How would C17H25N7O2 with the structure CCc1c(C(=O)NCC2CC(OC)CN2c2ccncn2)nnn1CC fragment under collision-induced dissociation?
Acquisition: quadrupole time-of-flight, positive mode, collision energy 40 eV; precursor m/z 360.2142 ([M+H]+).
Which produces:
0-5% at m/z 82.066; 96.081; 108.056; 134.073; 151.075; 158.072; 203.093; 360.214.
5-30% at m/z 84.081; 96.047; 120.056; 124.077; 146.072; 152.083; 178.098; 209.140; 235.120; 288.147.
30-100% at m/z 160.088; 192.114.
